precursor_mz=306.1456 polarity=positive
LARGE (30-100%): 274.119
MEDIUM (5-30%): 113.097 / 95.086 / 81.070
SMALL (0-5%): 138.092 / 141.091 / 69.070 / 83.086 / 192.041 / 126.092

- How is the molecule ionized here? [M+H]+
- Formulas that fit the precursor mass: C15H19N3O4 (+2.5 ppm), C18H18F3N (-2.7 ppm), C9H21F2N3O6 (-5.0 ppm), C15H19F4NO (-6.4 ppm); 26 CHNOPSFCl formulas within 10 ppm
- Neutral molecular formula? C15H19N3O4
- Can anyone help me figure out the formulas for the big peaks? 274.119 C14H16N3O3+, 138.092 C8H12NO+, 113.097 C7H13O+, 95.086 C7H11+, 81.070 C6H9+
- Canonical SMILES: C=CC(C)(CCOC)C(=O)NCc1noc(-c2ccco2)n1
- Instrument: Bruker timsTOF Pro 2
- CE: 20 eV
- CCS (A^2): 172.9
